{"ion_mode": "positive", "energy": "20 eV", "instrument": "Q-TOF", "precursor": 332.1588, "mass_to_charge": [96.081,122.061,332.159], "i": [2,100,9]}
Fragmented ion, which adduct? [M+H]+
Formulas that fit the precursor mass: C17H24ClF2NO (+0.2 ppm), C15H20F3N3O2 (+2.3 ppm), C11H27Cl2N5O2 (-8.0 ppm), C14H22FN3O5 (-8.5 ppm); 44 CHNOPSFCl formulas within 10 ppm
MolecularFormula: C15H20F3N3O2
Precursor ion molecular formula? C15H21F3N3O2+
Sum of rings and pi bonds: 6
Proposed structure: CC(=O)N1CC(NC(=O)c2[nH]c(C)cc2C)CCC1C(F)(F)F
Substance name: N-[1-acetyl-6-(trifluoromethyl)piperidin-3-yl]-3,5-dimethyl-1H-pyrrole-2-carboxamide
